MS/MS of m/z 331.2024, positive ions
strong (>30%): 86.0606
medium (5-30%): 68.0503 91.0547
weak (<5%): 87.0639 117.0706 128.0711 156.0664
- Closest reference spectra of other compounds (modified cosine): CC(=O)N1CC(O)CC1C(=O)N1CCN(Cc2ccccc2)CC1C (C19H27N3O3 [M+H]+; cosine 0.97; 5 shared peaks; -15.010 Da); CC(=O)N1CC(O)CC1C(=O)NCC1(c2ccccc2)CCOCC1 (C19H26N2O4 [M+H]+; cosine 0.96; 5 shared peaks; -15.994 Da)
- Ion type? [M+H]+
- Formula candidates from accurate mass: C10H28FN6O3P (+2.0 ppm), C19H26N2O3 (+2.4 ppm), C13H27N6O2P (+5.5 ppm), C14H24F2N6O (-8.6 ppm), C16H27F5O (-9.3 ppm); 26 CHNOPSFCl formulas within 10 ppm
- So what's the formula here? C19H26N2O3
- IHD? 8
- Output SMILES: CC(=O)N1CC(O)CC1C(=O)N1CC(c2ccccc2)(C(C)C)C1
- Which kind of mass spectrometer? Bruker timsTOF Pro 2
- Energy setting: 60 eV
- CCS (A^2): 183.7
